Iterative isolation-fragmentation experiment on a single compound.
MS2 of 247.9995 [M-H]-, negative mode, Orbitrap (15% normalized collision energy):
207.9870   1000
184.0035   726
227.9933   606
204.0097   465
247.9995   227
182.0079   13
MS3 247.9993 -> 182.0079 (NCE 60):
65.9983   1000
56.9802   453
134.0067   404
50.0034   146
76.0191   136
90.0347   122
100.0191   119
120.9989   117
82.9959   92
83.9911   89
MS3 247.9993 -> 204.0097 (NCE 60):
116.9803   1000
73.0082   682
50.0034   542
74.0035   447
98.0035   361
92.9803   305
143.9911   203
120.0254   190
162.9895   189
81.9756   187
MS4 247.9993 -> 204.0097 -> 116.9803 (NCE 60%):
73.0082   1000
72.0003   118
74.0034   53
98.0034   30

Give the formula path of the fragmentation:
C9H5F3NO2S- -(CF2O)-> C8H5FNOS-
C9H5F3NO2S- -(CO2)-> C8H5F3NS- -(CH4F3N)-> C7HS-
Question: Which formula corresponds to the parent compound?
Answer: C9H6F3NO2S
Question: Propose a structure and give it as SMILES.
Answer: O=C(O)c1cc2sccc2n1CC(F)(F)F
Question: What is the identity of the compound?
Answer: 4-(2,2,2-trifluoroethyl)-4H-thieno[3,2-b]pyrrole-5-carboxylic acid
